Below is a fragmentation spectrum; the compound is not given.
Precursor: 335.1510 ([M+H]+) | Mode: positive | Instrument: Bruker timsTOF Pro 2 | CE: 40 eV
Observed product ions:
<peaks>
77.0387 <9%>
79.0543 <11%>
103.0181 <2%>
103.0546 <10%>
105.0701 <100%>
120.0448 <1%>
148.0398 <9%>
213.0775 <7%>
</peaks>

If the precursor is [M+H]+, then M = 335.1510 - 1.0073 = 334.1437 Da.
formula_candidates=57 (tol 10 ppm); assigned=C19H18N4O2; error=+2.2 ppm; rdbe=13
Fragments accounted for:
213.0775 C11H9N4O+, loss of C8H10O
148.0398 C8H6NO2+, loss of C11H13N3
105.0701 C8H9+, loss of C11H10N4O2
103.0546 C8H7+, loss of C11H12N4O2
79.0543 C6H7+, loss of C13H12N4O2
77.0387 C6H5+, loss of C13H14N4O2; phenyl
Possible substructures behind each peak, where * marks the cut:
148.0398 *C(=O)c1ccc(C(N)=O)cc1
105.0701 *CCc1ccccc1
103.0546 *CCc1ccccc1
79.0543 *c1ccccc1
The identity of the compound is NC(=O)c1ccc(C(=O)Nc2ccnn2CCc2ccccc2)cc1, formula C19H18N4O2.
